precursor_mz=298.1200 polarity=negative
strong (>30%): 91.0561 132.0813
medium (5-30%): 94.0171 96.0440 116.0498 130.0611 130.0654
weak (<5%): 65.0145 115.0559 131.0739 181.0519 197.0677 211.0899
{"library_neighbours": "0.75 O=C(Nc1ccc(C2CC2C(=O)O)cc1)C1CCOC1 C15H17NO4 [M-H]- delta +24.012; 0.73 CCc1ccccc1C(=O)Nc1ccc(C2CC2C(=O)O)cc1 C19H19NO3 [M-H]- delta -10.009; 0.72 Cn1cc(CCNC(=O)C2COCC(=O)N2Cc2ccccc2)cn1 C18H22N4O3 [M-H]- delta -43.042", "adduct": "[M-H]-", "formula": "C16H17N3O3", "fragments": "132.0813 C9H10N-, 130.0654 C9H8N-, 116.0498 C8H6N-, 94.0171 C4H2N2O-, 91.0561 C7H7-", "smiles": "CCn1cc(C(=O)Nc2ccc(C3CC3C(=O)O)cc2)cn1", "instrument": "Bruker timsTOF Pro 2", "collision_energy": "60 eV", "ccs": "174.1"}
